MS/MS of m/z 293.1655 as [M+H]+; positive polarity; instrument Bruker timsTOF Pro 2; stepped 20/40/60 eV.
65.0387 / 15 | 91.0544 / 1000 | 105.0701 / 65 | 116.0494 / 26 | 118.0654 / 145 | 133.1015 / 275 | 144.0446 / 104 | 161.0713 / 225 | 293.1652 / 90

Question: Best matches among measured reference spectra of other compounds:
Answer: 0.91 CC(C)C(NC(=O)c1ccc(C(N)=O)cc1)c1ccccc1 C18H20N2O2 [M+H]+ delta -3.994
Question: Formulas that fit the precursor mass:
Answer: C19H20N2O (+2.3 ppm), C11H24N4O3S (+4.5 ppm), C15H26ClFO2 (-7.9 ppm); 16 CHNOPSFCl formulas within 10 ppm
Question: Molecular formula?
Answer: C19H20N2O
Question: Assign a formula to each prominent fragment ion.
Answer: 161.0713 C9H9N2O+; 133.1015 C10H13+; 91.0544 C7H7+
Question: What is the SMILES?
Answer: CC(C)C(NC(=O)c1c[nH]c2ccccc12)c1ccccc1
